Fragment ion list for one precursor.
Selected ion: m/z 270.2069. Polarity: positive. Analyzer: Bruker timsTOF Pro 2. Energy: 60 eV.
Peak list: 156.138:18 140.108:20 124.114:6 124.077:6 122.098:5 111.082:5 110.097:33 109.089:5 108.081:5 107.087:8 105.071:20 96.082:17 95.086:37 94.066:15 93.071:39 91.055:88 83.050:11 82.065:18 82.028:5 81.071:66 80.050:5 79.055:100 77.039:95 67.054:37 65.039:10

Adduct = [M+H]+
Neutral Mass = 269.1991
Fragments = 93.071 C7H9+; 91.055 C7H7+; 81.071 C6H9+; 79.055 C6H7+; 77.039 C6H5+
Formula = C15H27NO3
Smiles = CC(C)C(O)CC(=O)N1CCC2(CCOCC2)CC1
